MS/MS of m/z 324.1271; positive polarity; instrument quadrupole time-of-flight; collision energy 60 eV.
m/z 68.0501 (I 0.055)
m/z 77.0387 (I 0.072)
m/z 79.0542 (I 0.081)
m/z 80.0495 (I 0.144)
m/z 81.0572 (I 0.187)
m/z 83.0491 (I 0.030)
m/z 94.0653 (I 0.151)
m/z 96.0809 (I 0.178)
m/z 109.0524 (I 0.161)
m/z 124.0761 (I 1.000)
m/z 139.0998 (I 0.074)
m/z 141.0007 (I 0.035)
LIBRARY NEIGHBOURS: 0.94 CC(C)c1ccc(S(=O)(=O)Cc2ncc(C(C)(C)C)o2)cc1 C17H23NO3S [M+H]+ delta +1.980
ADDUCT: [M+H]+
CANDIDATE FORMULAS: C16H21NO4S (+2.1 ppm), C11H16F3N5O3 (-2.2 ppm), C16H18FNO5 (+9.0 ppm); 45 CHNOPSFCl formulas within 10 ppm
FORMULA: C16H21NO4S
PRECURSOR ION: C16H22NO4S+
FRAGMENTS: 139.0998 C8H13NO+; 124.0761 C7H10NO+; 109.0524 C6H7NO+; 96.0809 C6H10N+; 94.0653 C6H8N+; 81.0572 C5H7N+; 80.0495 C5H6N+; 79.0542 C6H7+
SMILES: CCOc1ccc(S(=O)(=O)Cc2ncc(C(C)(C)C)o2)cc1
